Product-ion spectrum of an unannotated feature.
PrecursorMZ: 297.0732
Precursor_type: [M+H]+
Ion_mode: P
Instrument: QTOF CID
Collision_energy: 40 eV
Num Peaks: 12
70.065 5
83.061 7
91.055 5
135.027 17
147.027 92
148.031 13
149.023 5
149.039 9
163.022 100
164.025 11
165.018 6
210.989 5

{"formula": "C13H16N2O2S2", "smiles": "Cc1sc2ccccc2c1S(=O)(=O)N1CCC(N)C1"}
